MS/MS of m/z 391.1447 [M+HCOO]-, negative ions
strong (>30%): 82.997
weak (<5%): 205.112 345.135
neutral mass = 346.1463
formula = C17H22N4O2S
fragments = 82.997 C4H3S-
smiles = c1cscc1C(=O)NC1CCN(C(=O)c2cc(CC)nn2C)CC1
instrument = Bruker timsTOF Pro 2
collision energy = 60 eV
ccs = 199.1
